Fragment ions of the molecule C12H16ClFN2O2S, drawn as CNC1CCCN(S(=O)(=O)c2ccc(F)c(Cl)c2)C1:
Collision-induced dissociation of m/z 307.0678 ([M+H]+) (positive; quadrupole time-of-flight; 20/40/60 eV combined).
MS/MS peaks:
93.014 : 2 = C6H2F+
108.985 : 15
128.991 : 95 = C6H3ClF+
156.997 : 26
192.953 : 46 = C6H3ClFO2S+
221.979 : 26 = C7H6ClFNO2S+
276.026 : 100 = C11H12ClFNO2S+
307.069 : 70 = C12H17ClFN2O2S+
Ion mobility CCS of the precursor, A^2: 165.5
